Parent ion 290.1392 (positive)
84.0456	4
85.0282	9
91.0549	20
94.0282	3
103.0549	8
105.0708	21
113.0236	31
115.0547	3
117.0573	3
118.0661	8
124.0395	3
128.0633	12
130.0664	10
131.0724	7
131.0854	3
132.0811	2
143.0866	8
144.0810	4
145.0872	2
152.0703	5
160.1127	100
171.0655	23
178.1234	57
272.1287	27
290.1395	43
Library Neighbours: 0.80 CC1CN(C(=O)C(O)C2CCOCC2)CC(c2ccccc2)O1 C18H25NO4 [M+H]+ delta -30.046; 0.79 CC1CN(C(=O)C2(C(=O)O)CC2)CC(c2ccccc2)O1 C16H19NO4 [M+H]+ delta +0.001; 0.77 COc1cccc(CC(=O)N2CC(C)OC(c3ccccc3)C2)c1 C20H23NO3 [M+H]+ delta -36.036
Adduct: [M+H]+
Neutral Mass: 289.1314
Formula: C16H19NO4
Precursor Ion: C16H20NO4+
Fragments: 178.1234 C11H16NO+; 160.1127 C11H14N+; 113.0236 C5H5O3+
Groups: carboxylic acid, amide, benzene ring, morpholine
Smiles: CC1CN(C(=O)C2CC2C(=O)O)CC(c2ccccc2)O1
Instrument: Bruker timsTOF Pro 2
Collision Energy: 20/40/60 eV combined
Ccs: 171.4
